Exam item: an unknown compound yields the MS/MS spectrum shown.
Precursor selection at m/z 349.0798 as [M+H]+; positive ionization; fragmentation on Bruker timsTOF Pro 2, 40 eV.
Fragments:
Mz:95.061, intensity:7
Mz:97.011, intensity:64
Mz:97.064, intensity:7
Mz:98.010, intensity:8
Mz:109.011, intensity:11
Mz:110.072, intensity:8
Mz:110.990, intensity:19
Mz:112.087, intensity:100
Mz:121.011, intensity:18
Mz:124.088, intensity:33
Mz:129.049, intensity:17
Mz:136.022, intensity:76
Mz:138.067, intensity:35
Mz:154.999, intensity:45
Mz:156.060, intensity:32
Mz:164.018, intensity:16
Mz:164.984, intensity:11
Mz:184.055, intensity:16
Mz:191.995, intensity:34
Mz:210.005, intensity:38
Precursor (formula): C15H17N4O2S2+
What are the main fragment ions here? 210.005 C9H8NOS2+; 191.995 C9H6NS2+; 138.067 C6H8N3O+; 136.022 C7H6NS+; 112.087 C5H10N3+
Peak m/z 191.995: C9H6NS2+
Neutral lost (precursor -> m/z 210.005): C6H9N3O
What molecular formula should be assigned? C15H16N4O2S2
Which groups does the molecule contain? amide, thioether, thiophene, pyrazole
Annotation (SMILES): Cc1cc(NC(=O)CSCc2cc(-c3cccs3)on2)n(C)n1
